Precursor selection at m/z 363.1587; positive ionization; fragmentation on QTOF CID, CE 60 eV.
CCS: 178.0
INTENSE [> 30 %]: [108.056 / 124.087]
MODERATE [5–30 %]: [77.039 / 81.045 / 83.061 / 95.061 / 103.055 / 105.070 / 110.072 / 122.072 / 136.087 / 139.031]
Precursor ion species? [M+H]+
What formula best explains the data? C18H23ClN4O2
Proposed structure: Cc1cc(OCC(=O)N2CCN(c3cnn(C)c3)CC2)cc(C)c1Cl
Name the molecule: 2-(4-chloro-3,5-dimethylphenoxy)-1-[4-(1-methyl-1H-pyrazol-4-yl)piperazin-1-yl]ethan-1-one
